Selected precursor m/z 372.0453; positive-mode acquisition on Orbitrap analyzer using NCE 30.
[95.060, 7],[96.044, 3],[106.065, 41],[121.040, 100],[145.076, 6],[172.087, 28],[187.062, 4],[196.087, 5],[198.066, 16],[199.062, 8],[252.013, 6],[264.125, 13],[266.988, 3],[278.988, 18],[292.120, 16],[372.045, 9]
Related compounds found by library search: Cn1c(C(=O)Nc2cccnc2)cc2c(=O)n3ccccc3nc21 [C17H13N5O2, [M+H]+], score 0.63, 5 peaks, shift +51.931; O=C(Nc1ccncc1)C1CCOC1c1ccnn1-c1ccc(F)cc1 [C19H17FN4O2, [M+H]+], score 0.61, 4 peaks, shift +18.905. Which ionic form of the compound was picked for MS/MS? [M+H]+. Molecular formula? C16H14BrN5O. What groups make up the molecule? pyridine, aryl bromide. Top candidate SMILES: O=c1c(Br)c(NCCc2ccccn2)cnn1-c1ccccn1.
